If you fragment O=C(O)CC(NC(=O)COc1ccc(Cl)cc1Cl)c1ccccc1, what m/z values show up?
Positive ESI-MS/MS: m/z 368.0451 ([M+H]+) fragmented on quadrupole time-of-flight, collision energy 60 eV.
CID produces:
1) 77.0392 = 44 C6H5+
2) 79.0548 = 100 C6H7+
3) 91.0547 = 4 C7H7+
4) 103.0549 = 32 C8H7+
5) 105.0710 = 5 C8H9+
6) 106.0651 = 3 C7H8N+
7) 107.0498 = 55 C7H7O+
8) 108.9844 = 9 C6H2Cl+
9) 111.0001 = 41 C6H4Cl+
10) 118.0655 = 10 C8H8N+
11) 131.0503 = 11 C9H7O+
12) 139.0057 = 5
13) 144.9612 = 34 C6H3Cl2+
14) 146.9766 = 20 C6H5Cl2+
15) 174.9720 = 25 C7H5Cl2O+
CCS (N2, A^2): 182.2
